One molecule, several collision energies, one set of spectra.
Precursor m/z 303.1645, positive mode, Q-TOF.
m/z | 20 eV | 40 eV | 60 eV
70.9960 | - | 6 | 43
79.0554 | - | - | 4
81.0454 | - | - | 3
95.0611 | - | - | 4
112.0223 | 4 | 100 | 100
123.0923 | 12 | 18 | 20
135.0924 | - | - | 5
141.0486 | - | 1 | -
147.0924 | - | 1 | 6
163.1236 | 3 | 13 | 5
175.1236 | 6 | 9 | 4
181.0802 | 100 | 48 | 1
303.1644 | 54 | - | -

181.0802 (C9H13N2S+) is most intense at low collision energy but is overtaken by 112.0223 (C5H6NS+) at high collision energy.
Precursor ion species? [M+H]+
Q: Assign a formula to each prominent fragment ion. 181.0802 C9H13N2S+; 163.1236 C10H15N2+; 123.0923 C7H11N2+; 112.0223 C5H6NS+
MolecularFormula: C16H22N4S
Best-matching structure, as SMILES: Cc1nc(CN2CCCC2c2nc3c([nH]2)CCCC3)cs1
